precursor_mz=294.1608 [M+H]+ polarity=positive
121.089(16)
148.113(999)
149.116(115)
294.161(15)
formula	C18H19N3O
smiles	Cc1cc(C)cc(NC(C)C(=O)Nc2cccc(C#N)c2)c1
instrument	Bruker timsTOF Pro 2
collision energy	20 eV
ccs	181.5
